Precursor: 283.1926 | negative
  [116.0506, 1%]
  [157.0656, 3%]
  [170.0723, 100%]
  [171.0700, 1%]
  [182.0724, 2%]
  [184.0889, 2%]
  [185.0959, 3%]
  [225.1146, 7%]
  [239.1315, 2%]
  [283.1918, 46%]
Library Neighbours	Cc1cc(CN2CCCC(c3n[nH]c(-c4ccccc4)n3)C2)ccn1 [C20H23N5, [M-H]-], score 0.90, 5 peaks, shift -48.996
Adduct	[M-H]-
Formula	C17H24N4
Smiles	CC(C)CN1CCC(c2nc(-c3ccccc3)n[nH]2)CC1
Instrument	Bruker timsTOF Pro 2
Collision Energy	40 eV
Ccs	193.8
